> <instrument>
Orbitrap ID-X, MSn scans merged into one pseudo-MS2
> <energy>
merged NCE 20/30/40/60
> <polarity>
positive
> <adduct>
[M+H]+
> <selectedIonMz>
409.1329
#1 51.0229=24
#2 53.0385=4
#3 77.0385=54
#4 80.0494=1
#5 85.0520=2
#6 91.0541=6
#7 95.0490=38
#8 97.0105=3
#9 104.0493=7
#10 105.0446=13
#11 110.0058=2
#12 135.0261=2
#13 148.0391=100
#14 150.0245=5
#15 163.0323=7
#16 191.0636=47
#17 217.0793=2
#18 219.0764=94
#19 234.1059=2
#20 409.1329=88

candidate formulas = C21H20N4O3S (0.0 ppm), C21H18ClFN6 (-2.3 ppm), C10H23ClF2N8O3S (-3.5 ppm); 94 CHNOPSFCl formulas within 5 ppm
formula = C21H20N4O3S
smiles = N(CCn1nc(-c2cccs2)cc1C1CC1)C(=O)Cn1c(=O)oc2ccccc21
